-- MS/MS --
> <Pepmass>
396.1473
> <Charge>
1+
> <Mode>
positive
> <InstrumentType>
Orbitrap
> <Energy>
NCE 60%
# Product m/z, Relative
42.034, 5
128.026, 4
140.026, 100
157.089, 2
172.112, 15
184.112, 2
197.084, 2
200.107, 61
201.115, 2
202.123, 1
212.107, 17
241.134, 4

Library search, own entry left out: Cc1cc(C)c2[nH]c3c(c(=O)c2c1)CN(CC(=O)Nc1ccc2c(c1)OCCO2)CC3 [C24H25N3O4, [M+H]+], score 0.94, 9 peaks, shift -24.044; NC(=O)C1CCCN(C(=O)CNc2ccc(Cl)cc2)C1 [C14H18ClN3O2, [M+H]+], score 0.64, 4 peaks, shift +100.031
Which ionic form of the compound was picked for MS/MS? [M+H]+
From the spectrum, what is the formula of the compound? C22H22ClN3O2
Precursor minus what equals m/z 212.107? C8H9ClN2O
2D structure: C(C(=O)Nc1ccccc1Cl)N1CCc2c(c(=O)c3cc(C)ccc3n2C)C1
Compound: N-(2-CHLOROPHENYL)-2-{5,8-DIMETHYL-10-OXO-1H,2H,3H,4H,5H,10H-BENZO[B]1,6-NAPHTHYRIDIN-2-YL}ACETAMIDE
